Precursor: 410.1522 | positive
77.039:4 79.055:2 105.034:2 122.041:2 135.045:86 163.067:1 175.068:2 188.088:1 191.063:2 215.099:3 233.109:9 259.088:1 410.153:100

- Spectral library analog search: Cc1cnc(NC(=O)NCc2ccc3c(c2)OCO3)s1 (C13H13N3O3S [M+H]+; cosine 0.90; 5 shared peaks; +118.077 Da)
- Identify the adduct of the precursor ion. [M+H]+
- Enter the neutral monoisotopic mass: 409.1438
- Formulas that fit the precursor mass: C10H23F3N7O5P (-0.3 ppm), C22H20FN3O4 (+2.8 ppm), C18H16FN9O2 (+9.3 ppm); 157 CHNOPSFCl formulas within 10 ppm
- Neutral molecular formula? C22H20FN3O4
- Exercise: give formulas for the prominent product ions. 233.109 C13H14FN2O+, 215.099 C13H12FN2+
- Number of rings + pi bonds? 14
- Anyone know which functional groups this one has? amide; benzene ring; pyrazole; aryl fluoride
- SMILES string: O=C(NCc1ccc2c(c1)OCO2)C1CCOC1c1cnn(-c2ccccc2F)c1
- Which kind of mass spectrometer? Bruker timsTOF Pro 2
- Collision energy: stepped 20/40/60 eV
- CCS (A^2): 198.9
